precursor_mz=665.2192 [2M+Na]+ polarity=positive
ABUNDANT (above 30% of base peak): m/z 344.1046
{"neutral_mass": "321.1147", "formula": "C15H19N3O3S", "instrument": "Bruker timsTOF Pro 2", "collision_energy": "stepped 20/40/60 eV", "ccs": "259.7"}
